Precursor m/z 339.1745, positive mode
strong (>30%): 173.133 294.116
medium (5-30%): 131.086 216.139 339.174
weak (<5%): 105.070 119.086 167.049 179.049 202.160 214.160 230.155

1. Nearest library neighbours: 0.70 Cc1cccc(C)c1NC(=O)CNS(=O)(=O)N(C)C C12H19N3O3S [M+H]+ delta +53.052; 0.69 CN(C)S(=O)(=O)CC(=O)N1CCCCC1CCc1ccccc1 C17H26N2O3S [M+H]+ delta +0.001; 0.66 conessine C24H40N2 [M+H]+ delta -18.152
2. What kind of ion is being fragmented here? [M+H]+
3. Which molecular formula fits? C17H26N2O3S
4. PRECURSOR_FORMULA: C17H27N2O3S+
5. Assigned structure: CCC1C(c2ccc(C)cc2)CCN1C(=O)CS(=O)(=O)N(C)C
6. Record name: 2-[2-ethyl-3-(4-methylphenyl)pyrrolidin-1-yl]-N,N-dimethyl-2-oxoethane-1-sulfonamide
7. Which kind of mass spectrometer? Bruker timsTOF Pro 2
8. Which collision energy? 20 eV
9. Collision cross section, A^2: 182.8
